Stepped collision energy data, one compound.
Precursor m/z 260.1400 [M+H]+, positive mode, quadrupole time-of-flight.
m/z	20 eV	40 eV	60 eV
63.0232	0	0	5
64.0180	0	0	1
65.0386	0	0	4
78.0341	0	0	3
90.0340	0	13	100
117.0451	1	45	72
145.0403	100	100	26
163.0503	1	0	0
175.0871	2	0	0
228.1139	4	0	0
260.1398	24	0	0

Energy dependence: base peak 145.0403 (C8H5N2O+) at low CE -> 90.0340 (C6H4N+) at high CE.
1. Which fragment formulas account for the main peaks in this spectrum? 145.0403 C8H5N2O+; 117.0451 C7H5N2+; 90.0340 C6H4N+
2. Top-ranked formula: C14H17N3O2
3. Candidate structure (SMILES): COCCN(C(=O)c1cn2ccccc2n1)C1CC1
4. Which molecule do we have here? N-cyclopropyl-N-(2-methoxyethyl)imidazo[1,2-a]pyridine-2-carboxamide
